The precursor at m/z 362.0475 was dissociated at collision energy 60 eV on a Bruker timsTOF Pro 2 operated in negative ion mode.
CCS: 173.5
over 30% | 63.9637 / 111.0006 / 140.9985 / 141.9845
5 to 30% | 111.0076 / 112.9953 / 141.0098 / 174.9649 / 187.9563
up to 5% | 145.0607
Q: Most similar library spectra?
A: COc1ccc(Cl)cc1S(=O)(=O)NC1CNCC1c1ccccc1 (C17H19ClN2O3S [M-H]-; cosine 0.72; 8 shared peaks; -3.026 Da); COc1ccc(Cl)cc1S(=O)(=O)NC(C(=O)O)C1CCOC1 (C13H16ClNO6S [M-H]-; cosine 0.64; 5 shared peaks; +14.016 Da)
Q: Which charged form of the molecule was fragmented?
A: [M-H]-
Q: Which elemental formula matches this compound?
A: C14H18ClNO6S
Q: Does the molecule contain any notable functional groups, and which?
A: carboxylic acid; methoxy; sulfonamide; benzene ring; pyrrolidine; aryl chloride
Q: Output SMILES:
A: COCC1(C(=O)O)CCCN1S(=O)(=O)c1ccc(Cl)cc1OC
